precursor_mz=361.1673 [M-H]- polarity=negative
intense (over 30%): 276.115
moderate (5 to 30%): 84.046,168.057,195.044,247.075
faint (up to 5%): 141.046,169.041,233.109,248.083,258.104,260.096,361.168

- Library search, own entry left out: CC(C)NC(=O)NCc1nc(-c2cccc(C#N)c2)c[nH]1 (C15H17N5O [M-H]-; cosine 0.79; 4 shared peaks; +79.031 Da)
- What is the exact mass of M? 362.1743
- Possible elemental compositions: C13H24ClFN8O (0.0 ppm), C21H22N4O2 (+0.8 ppm), C17H27FO7 (+1.4 ppm); 66 CHNOPSFCl formulas within 10 ppm
- Deduce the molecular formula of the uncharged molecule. C21H22N4O2
- Can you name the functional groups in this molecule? amide, lactam, nitrile, benzene ring, pyridine
- SMILES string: N#Cc1cc(NC(=O)C2CCCCC2N2CCCC2=O)nc2ccccc12
- Which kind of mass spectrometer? Bruker timsTOF Pro 2
- CE: 40 eV
- CCS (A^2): 191.2
